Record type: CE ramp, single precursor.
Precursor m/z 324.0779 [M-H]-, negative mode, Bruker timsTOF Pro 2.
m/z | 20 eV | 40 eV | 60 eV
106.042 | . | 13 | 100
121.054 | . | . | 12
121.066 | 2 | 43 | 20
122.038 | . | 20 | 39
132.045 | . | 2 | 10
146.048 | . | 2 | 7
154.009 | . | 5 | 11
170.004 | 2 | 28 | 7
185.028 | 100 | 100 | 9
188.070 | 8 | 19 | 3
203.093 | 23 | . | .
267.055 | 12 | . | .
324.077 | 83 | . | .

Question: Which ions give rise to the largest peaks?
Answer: 267.055 C10H11N4O3S-; 185.028 C8H9O3S-; 121.066 C8H9O-
Question: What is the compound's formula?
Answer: C12H15N5O4S
Question: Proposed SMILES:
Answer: CNC(=O)c1nn[nH]c1NS(=O)(=O)c1ccc(OC)c(C)c1
